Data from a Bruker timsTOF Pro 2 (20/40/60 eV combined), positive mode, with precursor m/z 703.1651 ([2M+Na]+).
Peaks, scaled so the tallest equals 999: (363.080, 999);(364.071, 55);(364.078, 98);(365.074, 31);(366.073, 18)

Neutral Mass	340.0893
Formula	C15H17FN2O4S
Precursor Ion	C30H34F2N4NaO8S2+
